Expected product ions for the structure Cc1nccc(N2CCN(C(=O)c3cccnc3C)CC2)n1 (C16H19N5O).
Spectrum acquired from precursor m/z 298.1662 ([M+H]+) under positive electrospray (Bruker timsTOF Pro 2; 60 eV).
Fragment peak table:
    65.0391|9
    92.0498|100 <C6H6N+>
    94.0530|4 <C5H6N2+>
    95.0607|6 <C5H7N2+>
    120.0448|19 <C7H6NO+>
    122.0716|4 <C6H8N3+>
    136.0868|5 <C7H10N3+>
